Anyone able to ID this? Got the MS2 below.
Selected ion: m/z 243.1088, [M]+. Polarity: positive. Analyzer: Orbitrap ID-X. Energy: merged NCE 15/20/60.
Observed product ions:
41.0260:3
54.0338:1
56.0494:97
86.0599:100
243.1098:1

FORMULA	C9H15N4O4+
SMILES	CCOC(=O)Nc1c[n+](N2CCOCC2)no1
NAME	molsidomine
